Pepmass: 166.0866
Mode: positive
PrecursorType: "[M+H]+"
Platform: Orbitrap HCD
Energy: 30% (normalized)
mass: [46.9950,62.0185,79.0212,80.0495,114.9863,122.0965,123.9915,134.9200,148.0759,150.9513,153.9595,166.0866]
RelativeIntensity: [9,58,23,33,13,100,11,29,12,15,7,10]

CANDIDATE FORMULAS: C9H11NO2 (+2.1 ppm), C6H12FNO3 (-4.8 ppm)
FORMULA: C9H11NO2
RDBE: 5
SMILES: O=C(O)c1ccn2c1CCCC2
